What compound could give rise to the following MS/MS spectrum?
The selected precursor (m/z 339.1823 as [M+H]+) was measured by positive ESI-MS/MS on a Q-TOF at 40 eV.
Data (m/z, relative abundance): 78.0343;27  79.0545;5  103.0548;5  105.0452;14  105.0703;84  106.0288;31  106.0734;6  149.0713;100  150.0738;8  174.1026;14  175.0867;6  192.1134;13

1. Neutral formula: C19H22N4O2
2. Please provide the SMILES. Cc1ccccc1CNC(=O)N1CCN(C(=O)c2ccccn2)CC1
